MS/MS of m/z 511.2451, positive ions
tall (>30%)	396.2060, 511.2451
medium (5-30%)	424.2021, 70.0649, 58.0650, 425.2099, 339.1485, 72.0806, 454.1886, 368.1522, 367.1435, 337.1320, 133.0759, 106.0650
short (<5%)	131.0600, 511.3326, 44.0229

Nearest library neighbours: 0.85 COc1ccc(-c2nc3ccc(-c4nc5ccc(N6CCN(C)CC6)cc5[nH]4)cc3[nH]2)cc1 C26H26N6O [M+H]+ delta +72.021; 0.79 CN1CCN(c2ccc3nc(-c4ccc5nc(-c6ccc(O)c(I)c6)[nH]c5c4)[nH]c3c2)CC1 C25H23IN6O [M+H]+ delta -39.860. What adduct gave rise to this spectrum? [M+H]+. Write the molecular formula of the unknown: C29H30N6O3. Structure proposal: CN1CCN(c2ccc3nc(-c4ccc5nc(-c6cccc(OCCCC(=O)O)c6)[nH]c5c4)[nH]c3c2)CC1. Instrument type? Orbitrap ID-X, MSn scans merged into one pseudo-MS2. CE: stepped or merged NCE 20/40/60.
